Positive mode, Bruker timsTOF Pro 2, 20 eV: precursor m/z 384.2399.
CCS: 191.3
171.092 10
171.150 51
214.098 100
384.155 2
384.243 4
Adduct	[M+H]+
Formula	C21H29N5O2
Smiles	Cn1ccnc1C(NC(=O)N1CCN(CC2CCCO2)CC1)c1ccccc1
